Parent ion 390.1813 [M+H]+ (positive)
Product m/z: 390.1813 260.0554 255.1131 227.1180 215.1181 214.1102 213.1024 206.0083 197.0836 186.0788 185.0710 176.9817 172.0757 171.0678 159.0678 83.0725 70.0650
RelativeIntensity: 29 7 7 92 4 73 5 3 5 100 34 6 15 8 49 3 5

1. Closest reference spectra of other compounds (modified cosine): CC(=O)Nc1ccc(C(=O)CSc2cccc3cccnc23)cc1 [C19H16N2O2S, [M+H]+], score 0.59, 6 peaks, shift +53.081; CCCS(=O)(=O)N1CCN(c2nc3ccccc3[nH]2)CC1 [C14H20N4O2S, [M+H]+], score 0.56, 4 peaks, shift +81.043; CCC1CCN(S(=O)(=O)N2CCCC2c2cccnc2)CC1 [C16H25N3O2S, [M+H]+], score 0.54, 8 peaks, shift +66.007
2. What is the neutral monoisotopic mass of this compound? 389.1739
3. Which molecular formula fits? C23H23N3O3
4. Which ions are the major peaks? 227.1180 C14H15N2O+; 214.1102 C13H14N2O+; 186.0788 C11H10N2O+
5. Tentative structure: C1CCCN1c1ccc2cccc(OCC(=O)Nc3ccc(C(C)=O)cc3)c2n1
6. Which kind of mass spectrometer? Orbitrap ID-X
7. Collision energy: NCE 45
